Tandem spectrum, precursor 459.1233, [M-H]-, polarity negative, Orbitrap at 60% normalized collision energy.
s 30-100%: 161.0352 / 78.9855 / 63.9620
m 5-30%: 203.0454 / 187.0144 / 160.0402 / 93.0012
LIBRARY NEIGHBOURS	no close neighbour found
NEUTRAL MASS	460.1304
CANDIDATE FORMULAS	C17H23Cl2FN8O2 (+0.2 ppm), C22H24N2O7S (+0.3 ppm), C24H25ClO7 (+3.7 ppm); 168 CHNOPSFCl formulas within 5 ppm
FORMULA	C22H24N2O7S
FRAGMENTS	161.0352 C8H5N2O2-; 78.9855 CH3O2S-; 63.9620 O2S-
NAME	Apremilast
SMILES	CCOc1cc(C(CS(C)(=O)=O)N2C(=O)c3cccc(NC(C)=O)c3C2=O)ccc1OC
